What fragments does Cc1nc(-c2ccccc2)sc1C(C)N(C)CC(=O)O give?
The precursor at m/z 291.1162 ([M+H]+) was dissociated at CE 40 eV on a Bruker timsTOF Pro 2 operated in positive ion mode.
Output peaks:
mz, rel_int, Ion
73.0112, 0.03, 
104.0498, 0.05, 
116.0711, 0.17, C5H10NO2+
176.0535, 1.00, C10H10NS+
Collision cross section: 239.9
